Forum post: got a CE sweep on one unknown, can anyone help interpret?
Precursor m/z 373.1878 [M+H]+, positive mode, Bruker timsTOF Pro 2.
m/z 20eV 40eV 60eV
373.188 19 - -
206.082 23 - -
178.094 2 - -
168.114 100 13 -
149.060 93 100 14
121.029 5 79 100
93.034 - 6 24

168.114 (C8H14N3O+) rules the low-energy spectrum, and 121.029 (C7H5O2+) rules the high-energy one.
Formula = C19H24N4O4
Smiles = CCOc1ccc(C(=O)NCC(=O)Nc2cnn(CC3CCCO3)c2)cc1
Name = 2-[(4-ethoxyphenyl)formamido]-N-{1-[(oxolan-2-yl)methyl]-1H-pyrazol-4-yl}acetamide
